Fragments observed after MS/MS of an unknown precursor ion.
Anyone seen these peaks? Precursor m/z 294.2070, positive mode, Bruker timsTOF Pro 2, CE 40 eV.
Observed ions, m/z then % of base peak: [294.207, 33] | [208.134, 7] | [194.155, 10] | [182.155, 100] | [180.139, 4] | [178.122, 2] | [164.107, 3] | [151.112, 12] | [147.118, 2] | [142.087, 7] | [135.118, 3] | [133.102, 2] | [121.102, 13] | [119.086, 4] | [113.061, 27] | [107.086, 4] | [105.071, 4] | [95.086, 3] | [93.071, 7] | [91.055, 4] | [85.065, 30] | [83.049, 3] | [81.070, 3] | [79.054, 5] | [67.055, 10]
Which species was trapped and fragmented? [M+H]+
What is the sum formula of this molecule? C17H27NO3
Best-matching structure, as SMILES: O=C(C1CCCOC1)N1CC2(CCOCC2)C2CCCC21
